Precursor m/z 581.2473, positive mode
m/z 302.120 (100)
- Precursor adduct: [2M+Na]+
- So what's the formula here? C15H21NO2S
- Interpreted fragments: 302.120 C15H21NNaO2S+
- Instrument: Bruker timsTOF Pro 2
- Collision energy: stepped 20/40/60 eV
- CCS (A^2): 239.9
